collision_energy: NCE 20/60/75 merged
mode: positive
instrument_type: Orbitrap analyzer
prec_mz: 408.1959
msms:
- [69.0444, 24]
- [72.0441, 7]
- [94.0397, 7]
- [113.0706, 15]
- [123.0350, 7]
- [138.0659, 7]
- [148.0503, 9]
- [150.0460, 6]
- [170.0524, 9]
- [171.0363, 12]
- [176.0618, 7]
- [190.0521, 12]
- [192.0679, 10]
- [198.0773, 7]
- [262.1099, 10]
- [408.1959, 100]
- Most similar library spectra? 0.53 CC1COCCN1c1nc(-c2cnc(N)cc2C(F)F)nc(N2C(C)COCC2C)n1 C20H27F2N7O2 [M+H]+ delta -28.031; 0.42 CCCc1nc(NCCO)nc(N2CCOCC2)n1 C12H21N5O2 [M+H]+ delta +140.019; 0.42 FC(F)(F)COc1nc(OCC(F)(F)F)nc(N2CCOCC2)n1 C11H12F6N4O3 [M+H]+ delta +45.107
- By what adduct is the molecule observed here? [M+H]+
- Possible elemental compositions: C15H32F2NO7P (+0.4 ppm), C18H23F2N7O2 (+1.2 ppm), C17H27F6NO3 (-2.2 ppm), C18H31FNO6P (+3.2 ppm); 52 CHNOPSFCl formulas within 5 ppm
- Predicted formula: C18H23F2N7O2
- In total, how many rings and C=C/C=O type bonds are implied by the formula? 10
- Suggested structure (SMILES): CC1COCCN1c1nc(-c2cnc(N)cc2C(F)F)nc(N2CCOCC2)n1
